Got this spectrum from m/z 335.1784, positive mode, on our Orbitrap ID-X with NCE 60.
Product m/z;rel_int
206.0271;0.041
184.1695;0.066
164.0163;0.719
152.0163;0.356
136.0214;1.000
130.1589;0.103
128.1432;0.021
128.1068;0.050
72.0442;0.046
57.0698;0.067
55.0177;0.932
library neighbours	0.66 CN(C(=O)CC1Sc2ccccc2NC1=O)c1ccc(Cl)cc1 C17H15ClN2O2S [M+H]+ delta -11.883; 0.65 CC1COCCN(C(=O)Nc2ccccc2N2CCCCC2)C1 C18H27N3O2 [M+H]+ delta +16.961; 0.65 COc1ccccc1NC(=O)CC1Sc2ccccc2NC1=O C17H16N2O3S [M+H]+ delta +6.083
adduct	[M+H]+
formula	C18H26N2O2S
fragments	184.1695 C11H22NO+, 164.0163 C8H6NOS+, 152.0163 C7H6NOS+, 136.0214 C7H6NS+, 130.1589 C8H20N+, 128.1068 C7H14NO+, 57.0698 C4H9+, 55.0177 C3H3O+
rdbe	7
smiles	C(CC)CN(CCCC)C(=O)CCn1c(=O)sc2ccccc21
